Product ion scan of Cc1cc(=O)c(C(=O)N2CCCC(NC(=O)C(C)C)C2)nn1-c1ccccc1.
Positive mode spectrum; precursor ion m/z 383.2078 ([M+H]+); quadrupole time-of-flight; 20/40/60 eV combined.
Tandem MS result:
mz 84.081 abund 7; mz 116.050 abund 3; mz 130.066 abund 3; mz 142.053 abund 9; mz 154.124 abund 4; mz 185.072 abund 54; mz 212.082 abund 4; mz 213.066 abund 25; mz 230.093 abund 30; mz 231.077 abund 3; mz 242.093 abund 7; mz 295.156 abund 5; mz 296.141 abund 18; mz 313.166 abund 36; mz 383.208 abund 100
